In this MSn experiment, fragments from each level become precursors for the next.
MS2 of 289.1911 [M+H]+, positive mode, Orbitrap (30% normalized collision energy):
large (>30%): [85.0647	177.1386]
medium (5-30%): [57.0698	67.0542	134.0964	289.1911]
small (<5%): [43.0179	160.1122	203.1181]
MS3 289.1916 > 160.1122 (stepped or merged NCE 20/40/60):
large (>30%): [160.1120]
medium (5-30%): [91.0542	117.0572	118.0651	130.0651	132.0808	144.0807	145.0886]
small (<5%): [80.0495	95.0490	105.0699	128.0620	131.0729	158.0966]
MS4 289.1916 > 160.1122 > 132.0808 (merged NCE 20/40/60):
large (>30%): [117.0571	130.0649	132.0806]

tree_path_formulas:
C17H25N2O2+ -(C6H11NO2)-> C11H14N+ -(C2H4)-> C9H10N+
- Formula: C17H24N2O2
- 2D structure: O=C(C1CCCCO1)N1CCC(Cc2cccnc2)CC1
